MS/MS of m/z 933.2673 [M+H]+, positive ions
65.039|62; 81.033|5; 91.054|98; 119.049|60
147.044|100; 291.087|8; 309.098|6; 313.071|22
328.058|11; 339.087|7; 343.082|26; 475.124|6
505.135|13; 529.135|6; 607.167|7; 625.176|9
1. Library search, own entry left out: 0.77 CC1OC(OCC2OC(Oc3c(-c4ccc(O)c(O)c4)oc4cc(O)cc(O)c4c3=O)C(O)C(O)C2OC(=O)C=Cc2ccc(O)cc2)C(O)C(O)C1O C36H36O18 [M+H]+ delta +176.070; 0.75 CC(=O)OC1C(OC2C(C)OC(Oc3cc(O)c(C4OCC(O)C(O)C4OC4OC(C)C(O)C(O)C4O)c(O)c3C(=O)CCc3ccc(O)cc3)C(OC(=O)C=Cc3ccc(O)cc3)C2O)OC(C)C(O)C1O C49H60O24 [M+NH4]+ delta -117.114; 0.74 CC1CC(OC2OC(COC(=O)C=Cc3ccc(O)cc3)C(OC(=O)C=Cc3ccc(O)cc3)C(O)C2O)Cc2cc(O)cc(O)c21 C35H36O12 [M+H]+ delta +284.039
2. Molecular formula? C43H48O23
3. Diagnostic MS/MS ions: 147.044 = coumaroyl acylium; 91.054 = benzyl/tropylium
4. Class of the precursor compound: Phenylpropanoids and polyketides > Flavonoids > Flavonoid glycosides
5. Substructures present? ester; phenol; alcohol; methoxy; glycoside; benzene ring
6. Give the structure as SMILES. COc1cc(-c2cc(=O)c3c(O)c(C4OC(CO)C(O)C(OC5OC(CO)C(O)C(O)C5OC5OC(CO)C(O)C(O)C5O)C4OC(=O)C=Cc4ccc(O)cc4)c(O)cc3o2)ccc1O
7. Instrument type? Orbitrap ID-X, MSn scans merged into one pseudo-MS2
8. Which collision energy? merged NCE 20/30/40/60
